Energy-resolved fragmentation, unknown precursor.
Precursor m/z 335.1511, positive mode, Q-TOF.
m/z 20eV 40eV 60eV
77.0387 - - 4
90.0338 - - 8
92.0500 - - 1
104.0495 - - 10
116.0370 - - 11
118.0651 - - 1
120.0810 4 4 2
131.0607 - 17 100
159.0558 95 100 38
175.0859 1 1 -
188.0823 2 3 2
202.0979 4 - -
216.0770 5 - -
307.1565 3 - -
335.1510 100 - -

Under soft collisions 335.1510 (C19H19N4O2+) leads; under hard collisions 131.0607 (C8H7N2+) leads.
Adduct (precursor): [M+H]+. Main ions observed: 159.0558 C9H7N2O+; 131.0607 C8H7N2+; 116.0370 C7H4N2+; 104.0495 C7H6N+. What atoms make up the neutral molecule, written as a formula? C19H18N4O2. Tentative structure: Cn1cnc2cc(C(=O)N3CCN(c4ccccc4)C(=O)C3)ccc21.
